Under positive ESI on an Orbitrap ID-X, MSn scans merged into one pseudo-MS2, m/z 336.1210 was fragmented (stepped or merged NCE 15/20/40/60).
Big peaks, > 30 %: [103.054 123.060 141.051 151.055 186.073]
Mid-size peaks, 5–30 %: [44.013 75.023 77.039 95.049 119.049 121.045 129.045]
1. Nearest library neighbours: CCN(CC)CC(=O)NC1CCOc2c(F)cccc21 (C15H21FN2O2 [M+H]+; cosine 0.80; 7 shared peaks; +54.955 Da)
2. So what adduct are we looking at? [M+H]+
3. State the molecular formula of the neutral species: C18H16F3NO2
4. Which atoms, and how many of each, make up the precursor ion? C18H17F3NO2+
5. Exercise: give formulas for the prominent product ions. 186.073 C9H10F2NO+; 151.055 C9H8FO+; 141.051 C8H7F2+; 123.060 C8H8F+; 103.054 C8H7+
6. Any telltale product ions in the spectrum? 77.039 = phenyl
7. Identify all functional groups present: amide; benzene ring; aryl fluoride
8. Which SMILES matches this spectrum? c12cccc(F)c1OCCC2NC(=O)C(C)c1c(F)cccc1F
